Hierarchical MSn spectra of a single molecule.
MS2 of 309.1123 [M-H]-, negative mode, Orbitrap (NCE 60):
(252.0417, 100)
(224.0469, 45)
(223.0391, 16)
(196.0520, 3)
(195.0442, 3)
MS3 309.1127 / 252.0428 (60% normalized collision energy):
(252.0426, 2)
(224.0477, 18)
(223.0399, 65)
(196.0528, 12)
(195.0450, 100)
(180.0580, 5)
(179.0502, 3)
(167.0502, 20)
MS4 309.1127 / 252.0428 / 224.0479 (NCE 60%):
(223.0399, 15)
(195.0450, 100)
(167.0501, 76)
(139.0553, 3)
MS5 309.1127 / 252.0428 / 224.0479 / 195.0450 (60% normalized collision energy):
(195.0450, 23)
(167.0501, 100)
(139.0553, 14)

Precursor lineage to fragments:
C19H17O4-, minus C4H9 gives C15H8O4-, minus CO gives C14H8O3-, minus CHO gives C13H7O2-
- Determine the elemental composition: C19H18O4
- Can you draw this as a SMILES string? CCCCOc1ccc(-c2cc3ccc(O)cc3oc2=O)cc1
